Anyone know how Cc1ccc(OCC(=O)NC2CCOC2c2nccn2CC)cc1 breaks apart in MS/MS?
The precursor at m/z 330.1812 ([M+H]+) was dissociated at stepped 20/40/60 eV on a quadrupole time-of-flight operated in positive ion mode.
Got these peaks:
mass_to_charge = { 82.053,91.055,97.077,109.076,110.084,121.071,123.092,135.091,137.071,162.104,163.099,164.119,165.105,204.114,312.171,330.182 };
h = { 5,9,7,7,6,9,5,7,7,13,8,10,13,20,5,100 };
assignment = ["C4H6N2+","C7H7+","C5H9N2+","C6H9N2+","C6H10N2+","","C7H11N2+","C8H11N2+","C7H9N2O+","C9H12N3+","C10H13NO+","C9H14N3+","C9H13N2O+","C11H14N3O+","C18H22N3O2+","C18H24N3O3+"]
